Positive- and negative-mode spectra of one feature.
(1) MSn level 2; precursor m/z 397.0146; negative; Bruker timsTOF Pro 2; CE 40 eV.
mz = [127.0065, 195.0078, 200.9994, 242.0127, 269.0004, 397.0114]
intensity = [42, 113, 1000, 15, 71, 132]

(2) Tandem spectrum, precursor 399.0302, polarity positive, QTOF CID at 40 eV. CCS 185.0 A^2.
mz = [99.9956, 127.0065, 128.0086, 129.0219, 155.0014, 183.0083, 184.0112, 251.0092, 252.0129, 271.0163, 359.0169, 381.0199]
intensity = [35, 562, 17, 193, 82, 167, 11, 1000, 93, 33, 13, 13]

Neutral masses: 398.0219 from 397.0146 as [M-H]-; 398.0229 from 399.0302 as [M+H]+.
formula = C16H10ClF3N4OS
fragments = from the [M-H]- precursor, 269.0004 C11H4F3N2OS-
smiles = Cc1ncc(Cl)c(C(=O)Nc2nc(-c3ccccc3C(F)(F)F)cs2)n1
